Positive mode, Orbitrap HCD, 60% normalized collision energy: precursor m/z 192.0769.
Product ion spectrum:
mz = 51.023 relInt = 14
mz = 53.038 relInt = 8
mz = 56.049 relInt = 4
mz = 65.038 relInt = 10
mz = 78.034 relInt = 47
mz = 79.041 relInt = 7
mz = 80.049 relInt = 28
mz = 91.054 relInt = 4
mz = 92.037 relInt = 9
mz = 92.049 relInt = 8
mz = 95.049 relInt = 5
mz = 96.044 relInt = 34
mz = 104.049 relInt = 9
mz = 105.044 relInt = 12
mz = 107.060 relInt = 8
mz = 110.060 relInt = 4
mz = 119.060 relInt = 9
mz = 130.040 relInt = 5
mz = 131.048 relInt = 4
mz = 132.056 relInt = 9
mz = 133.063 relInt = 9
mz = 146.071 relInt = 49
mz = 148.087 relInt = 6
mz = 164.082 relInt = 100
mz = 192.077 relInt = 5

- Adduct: [M+H]+
- Neutral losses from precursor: CO (carbon monoxide) to 164.082; CO2 (carbon dioxide) to 148.087; CH2O2 (formic acid (or H2O + CO)) to 146.071
- Elemental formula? C9H9N3O2
- Assigned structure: Cc1nn(C)c2ncc(C(=O)O)cc12
- What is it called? 1,3-dimethyl-1H-pyrazolo[3,4-b]pyridine-5-carboxylic acid
